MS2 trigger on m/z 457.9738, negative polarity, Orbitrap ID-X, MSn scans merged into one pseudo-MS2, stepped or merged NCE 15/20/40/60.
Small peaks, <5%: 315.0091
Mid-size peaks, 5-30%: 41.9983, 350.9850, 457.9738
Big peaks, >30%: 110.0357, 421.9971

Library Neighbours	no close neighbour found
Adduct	[M+Cl]-
Formula	C17H12Cl3N5O2
Fragments	421.9971 C17H11Cl3N5O2-, 350.9850 C17H5Cl2N4O-, 110.0357 C4H4N3O-
Neutral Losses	ClH (hydrogen chloride) to 421.9971
Class	Benzophenones
Smiles	NC(=O)c1nnn(Cc2cc(Cl)c(C(=O)c3ccc(Cl)cc3)c(Cl)c2)c1N
Name	Carboxyamidotriazole
